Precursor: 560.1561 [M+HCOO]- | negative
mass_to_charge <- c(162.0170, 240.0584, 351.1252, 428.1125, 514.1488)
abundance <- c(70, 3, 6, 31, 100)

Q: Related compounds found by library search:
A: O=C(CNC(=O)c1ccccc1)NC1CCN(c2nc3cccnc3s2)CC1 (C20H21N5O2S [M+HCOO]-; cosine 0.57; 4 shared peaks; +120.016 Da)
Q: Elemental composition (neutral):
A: C27H25ClF3N3O2
Q: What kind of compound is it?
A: Stilbenes
Q: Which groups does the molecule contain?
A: amide, nitrile, benzene ring, pyridine, trifluoromethyl, aryl chloride
Q: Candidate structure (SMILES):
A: CC(NC(=O)C(C)(C)Oc1ccc(C(F)(F)F)cn1)C(Cc1ccc(Cl)cc1)c1cccc(C#N)c1
Q: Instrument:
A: Orbitrap ID-X
Q: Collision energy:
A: NCE 15
